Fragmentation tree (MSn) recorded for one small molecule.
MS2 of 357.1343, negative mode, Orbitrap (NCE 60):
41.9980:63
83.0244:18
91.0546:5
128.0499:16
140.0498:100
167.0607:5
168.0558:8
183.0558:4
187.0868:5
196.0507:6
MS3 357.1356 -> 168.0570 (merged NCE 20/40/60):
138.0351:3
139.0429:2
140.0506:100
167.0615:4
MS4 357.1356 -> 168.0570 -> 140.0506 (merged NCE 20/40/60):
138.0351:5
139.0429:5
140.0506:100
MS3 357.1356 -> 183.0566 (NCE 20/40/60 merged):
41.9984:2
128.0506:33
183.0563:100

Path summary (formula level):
C21H17N4O2- -(C11H11NO2)-> C10H6N3- -(N2)-> C10H6N-
Q: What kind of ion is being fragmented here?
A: [M-H]-
Q: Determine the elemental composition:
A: C21H18N4O2
Q: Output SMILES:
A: O=C(Cc1nnc(-c2ccc3ncccc3c2)o1)NCCc1ccccc1
